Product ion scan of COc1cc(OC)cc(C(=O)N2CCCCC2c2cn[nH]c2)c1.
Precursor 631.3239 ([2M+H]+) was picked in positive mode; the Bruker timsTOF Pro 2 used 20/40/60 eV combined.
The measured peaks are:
108.083 8 C7H10N+
165.055 71 C9H9O3+
248.128 9 C14H18NO3+
316.165 100 C17H22N3O3+
Ion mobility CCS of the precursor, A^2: 246.5
